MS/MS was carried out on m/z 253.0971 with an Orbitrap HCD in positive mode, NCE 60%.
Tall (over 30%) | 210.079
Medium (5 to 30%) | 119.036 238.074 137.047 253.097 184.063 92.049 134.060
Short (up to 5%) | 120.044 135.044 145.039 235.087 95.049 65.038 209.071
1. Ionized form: [M+H]+
2. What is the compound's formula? C15H12N2O2
3. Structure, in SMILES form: COc1cccc(-c2nc(=O)c3ccccc3[nH]2)c1
4. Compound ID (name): 2-(3-methoxyphenyl)quinazolin-4(3H)-one
